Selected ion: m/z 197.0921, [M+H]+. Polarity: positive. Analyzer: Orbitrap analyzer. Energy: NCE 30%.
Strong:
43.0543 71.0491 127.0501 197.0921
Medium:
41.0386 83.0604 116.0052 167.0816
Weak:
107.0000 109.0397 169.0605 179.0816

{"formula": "C9H12N2O3", "smiles": "Cc1nn(C2CCOC2)cc1C(=O)O"}
